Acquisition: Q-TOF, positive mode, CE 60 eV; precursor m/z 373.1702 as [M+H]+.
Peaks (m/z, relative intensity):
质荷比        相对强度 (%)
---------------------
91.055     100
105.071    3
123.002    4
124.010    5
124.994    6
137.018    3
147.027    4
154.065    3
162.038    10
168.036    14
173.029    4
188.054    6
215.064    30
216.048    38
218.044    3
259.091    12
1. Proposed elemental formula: C19H24N4O2S
2. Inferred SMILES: CN1CCN(CCNC(=O)c2csc(CCc3ccccc3)n2)CC1=O
